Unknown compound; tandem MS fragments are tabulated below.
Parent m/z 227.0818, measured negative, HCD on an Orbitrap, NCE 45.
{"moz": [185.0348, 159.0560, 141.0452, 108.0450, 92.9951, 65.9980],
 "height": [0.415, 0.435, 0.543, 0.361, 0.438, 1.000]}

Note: [M-H]- assumed; M = 227.0818 + 1.0073 = 228.0891 Da.
6 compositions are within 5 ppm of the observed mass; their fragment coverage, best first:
C13H12N2O2 -3.5 ppm, 86%
C6H9FN8O +3.2 ppm, 60%
C5H14ClFN6O -4.8 ppm, 38%
C13H12N2O2 accounts for the largest share of fragment intensity and is selected (-3.5 ppm, RDBE 9).
Diagnostic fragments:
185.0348 C10H5N2O2-, loss of C3H6
159.0560 C9H7N2O-, loss of C4H4O
141.0452 C9H5N2-, loss of C4H6O2
Substructures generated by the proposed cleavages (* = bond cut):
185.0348 *c1c(C(=O)O)cnn1-c1ccccc1
141.0452 *c1cnn(-c2ccccc2)c1*
Taken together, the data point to O=C(O)c1cnn(-c2ccccc2)c1C1CC1 (C13H12N2O2).
